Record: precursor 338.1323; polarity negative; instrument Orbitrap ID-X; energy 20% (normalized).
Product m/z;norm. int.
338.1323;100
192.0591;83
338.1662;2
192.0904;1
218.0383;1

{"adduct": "[M-H]-", "formula": "C19H21N3OS", "smiles": "CCC(C(=O)NCCc1ncc(-c2cccs2)[nH]1)c1ccccc1"}
